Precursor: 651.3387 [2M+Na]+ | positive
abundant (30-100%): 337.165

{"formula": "C17H22N4O2", "fragments": "337.165 C17H22N4NaO2+", "instrument": "Bruker timsTOF Pro 2", "collision_energy": "60 eV", "ccs": "256.9"}
